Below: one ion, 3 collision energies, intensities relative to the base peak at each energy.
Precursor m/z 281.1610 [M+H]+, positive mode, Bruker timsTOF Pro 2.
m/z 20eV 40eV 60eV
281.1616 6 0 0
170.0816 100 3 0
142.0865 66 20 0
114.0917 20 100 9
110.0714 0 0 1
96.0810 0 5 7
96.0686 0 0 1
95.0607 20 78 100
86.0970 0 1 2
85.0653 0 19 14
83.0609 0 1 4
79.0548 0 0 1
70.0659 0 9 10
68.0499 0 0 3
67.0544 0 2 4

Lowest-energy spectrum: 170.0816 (C8H12NO3+) on top. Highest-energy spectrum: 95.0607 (C5H7N2+) on top.
Top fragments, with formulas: 170.0816 C8H12NO3+; 142.0865 C7H12NO2+; 114.0917 C6H12NO+; 95.0607 C5H7N2+; 85.0653 C5H9O+. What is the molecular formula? C13H20N4O3. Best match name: 2-(3-hydroxy-2-oxoazepan-1-yl)-N-[(1-methyl-1H-pyrazol-5-yl)methyl]acetamide. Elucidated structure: Cn1nccc1CNC(=O)CN1CCCCC(O)C1=O.
